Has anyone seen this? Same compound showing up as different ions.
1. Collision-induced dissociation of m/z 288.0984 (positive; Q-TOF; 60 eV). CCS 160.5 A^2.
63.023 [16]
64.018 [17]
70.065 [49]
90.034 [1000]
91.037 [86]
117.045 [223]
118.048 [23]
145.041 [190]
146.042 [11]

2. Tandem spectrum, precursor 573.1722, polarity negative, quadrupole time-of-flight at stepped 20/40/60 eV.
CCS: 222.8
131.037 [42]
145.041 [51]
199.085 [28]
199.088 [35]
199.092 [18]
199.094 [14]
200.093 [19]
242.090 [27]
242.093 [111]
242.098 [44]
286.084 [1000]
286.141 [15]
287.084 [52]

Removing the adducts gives 287.0911 from 288.0984 as [M+H]+; 287.0897 from 573.1722 as [2M-H]-.
Question: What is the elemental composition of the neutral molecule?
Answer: C14H13N3O4
Question: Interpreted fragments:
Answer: from the [2M-H]- precursor, 286.084 C14H12N3O4-; 242.093 C13H12N3O2-; 145.041 C8H5N2O-
Question: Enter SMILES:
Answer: c12ccccc1c(C(=O)N1CCCC1C(=O)O)n[nH]c2=O
